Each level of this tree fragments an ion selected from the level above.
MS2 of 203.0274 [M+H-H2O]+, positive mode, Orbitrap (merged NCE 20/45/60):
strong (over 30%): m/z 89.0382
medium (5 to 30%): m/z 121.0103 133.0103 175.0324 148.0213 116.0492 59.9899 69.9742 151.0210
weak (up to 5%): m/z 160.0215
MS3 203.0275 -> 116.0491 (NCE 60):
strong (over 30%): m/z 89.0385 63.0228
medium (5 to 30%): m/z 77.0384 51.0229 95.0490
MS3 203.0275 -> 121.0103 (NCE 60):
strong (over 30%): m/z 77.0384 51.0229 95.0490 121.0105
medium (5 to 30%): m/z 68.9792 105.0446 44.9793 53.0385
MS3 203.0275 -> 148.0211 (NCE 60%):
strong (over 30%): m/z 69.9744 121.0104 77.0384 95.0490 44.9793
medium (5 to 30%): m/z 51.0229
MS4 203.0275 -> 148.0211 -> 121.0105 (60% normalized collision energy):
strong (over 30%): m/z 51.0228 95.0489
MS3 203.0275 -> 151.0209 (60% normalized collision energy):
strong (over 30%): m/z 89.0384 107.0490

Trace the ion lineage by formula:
C10H7N2OS+ -(C2HNO)-> C8H6NS+ -(CHN)-> C7H5S+
C10H7N2OS+ -(C2N2)-> C8H7OS+
- Which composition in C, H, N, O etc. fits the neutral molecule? C10H8N2O2S
- Proposed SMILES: Nc1nc(C(=O)O)c(-c2ccccc2)s1
